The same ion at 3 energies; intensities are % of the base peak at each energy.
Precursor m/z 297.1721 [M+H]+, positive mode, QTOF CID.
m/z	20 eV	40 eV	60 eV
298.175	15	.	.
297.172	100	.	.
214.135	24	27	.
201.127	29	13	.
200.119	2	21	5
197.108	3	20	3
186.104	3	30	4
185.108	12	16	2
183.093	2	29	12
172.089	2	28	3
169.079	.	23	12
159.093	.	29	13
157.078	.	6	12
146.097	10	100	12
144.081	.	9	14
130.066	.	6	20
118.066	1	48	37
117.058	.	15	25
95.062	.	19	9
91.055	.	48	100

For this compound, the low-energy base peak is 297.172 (C17H21N4O+) and the high-energy base peak is 91.055 (C7H7+).
Fragments: 214.135 C13H16N3+; 200.119 C12H14N3+; 197.108 C13H13N2+; 186.104 C11H12N3+; 185.108 C12H13N2+; 183.093 C12H11N2+; 172.089 C10H10N3+; 169.079 C11H9N2+
Formula: C17H20N4O
Smiles: CCc1c(NCc2cc(C)on2)cnn1-c1ccccc1C
